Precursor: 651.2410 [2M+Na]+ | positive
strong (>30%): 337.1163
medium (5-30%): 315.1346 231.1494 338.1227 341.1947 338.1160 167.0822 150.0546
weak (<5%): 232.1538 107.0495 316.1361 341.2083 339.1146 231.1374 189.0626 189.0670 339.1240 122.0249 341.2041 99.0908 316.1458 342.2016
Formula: C17H18N2O4
Fragment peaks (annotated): 337.1163 C17H18N2NaO4+; 167.0822 C8H11N2O2+; 150.0546 C8H8NO2+
Tentative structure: CCOc1ncccc1C(=O)NC(CC(=O)O)c1ccccc1
So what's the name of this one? 3-[(2-ethoxypyridin-3-yl)formamido]-3-phenylpropanoic acid
Instrument: Bruker timsTOF Pro 2
CE: stepped 20/40/60 eV
Collision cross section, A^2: 252.4
